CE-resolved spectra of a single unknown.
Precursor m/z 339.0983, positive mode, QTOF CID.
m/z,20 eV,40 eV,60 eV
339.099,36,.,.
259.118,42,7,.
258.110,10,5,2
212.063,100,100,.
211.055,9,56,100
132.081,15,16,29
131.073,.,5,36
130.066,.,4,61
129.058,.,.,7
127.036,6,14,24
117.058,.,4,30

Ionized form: [M+H]+. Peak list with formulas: 259.118 C16H15F2N+, 258.110 C16H14F2N+, 132.081 C9H10N+, 131.073 C9H9N+, 127.036 C7H5F2+. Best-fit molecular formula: C16H16F2N2O2S. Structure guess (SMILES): NS(=O)(=O)c1ccc2c(c1)N(Cc1cc(F)cc(F)c1)CCC2.
